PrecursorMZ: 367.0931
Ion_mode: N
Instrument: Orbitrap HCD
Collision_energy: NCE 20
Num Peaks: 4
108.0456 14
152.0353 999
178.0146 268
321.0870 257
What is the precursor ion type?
[M+HCOO]-
Possible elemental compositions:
C15H18ClF3O2 (+0.5 ppm), C14H18F3O3P (+1.0 ppm), C18H14N2O4 (-1.4 ppm), C11H14N8O2S (-3.6 ppm), C18H17ClF2O (+4.0 ppm); 34 CHNOPSFCl formulas within 5 ppm
Molecular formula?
C18H14N2O4
Note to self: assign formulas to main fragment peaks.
321.0870 C18H13N2O4-, 178.0146 C8H4NO4-, 152.0353 C7H6NO3-
What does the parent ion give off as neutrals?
CH2O2 (formic acid from the adduct) to 321.0870
Deduced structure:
O=C(Nc1cc(O)cc(C(=O)O)c1)Nc1ccc2ccccc2c1
What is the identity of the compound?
FzM1.8
